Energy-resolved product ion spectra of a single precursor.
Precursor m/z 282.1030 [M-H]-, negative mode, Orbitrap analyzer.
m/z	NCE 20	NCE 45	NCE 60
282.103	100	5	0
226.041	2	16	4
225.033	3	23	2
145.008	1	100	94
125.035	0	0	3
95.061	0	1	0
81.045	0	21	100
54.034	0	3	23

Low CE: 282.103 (C11H16N5O2S-) most intense. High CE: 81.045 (C4H5N2-) most intense.
Peak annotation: 226.041 C7H8N5O2S-, 225.033 C7H7N5O2S-, 145.008 C4H5N2O2S-, 81.045 C4H5N2-. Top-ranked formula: C11H17N5O2S. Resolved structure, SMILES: c1cc(S(=O)(=O)Nc2cnn(C(C)(C)C)c2)n(C)n1. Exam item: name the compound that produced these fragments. N-(1-tert-butyl-1H-pyrazol-4-yl)-1-methyl-1H-pyrazole-5-sulfonamide.
